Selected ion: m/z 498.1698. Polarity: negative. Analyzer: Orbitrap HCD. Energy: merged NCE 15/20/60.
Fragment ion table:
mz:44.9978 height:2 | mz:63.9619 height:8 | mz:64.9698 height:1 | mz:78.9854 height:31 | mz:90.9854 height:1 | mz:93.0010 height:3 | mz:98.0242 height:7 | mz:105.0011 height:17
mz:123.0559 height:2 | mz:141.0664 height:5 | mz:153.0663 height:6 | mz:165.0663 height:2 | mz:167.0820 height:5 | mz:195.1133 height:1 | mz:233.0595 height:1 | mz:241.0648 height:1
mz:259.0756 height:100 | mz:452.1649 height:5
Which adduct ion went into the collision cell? [M+HCOO]-
Provide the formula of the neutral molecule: C24H27N3O4S
Which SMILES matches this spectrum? C(=O)(NCCN1CCS(=O)(=O)CC1)C1CC(=O)N(c2ccc3c(c2)Cc2ccccc2-3)C1
